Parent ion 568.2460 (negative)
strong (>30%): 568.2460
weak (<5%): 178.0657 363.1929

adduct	[M-H]-
formula	C31H32FN7O3
fragments	363.1929 C20H23N6O-
name	CDK9-IN-8
smiles	CN(C)C(=O)c1cc2cnc(Nc3ccc(NC(=O)C4(C(=O)Nc5ccc(F)cc5)CC4)cc3)nc2n1C1CCCC1
instrument	Orbitrap ID-X
collision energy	NCE 20
